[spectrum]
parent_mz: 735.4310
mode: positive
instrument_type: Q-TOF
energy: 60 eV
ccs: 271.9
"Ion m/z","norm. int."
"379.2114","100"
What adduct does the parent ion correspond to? [2M+Na]+. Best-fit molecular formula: C20H28N4O2. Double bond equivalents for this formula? 9.
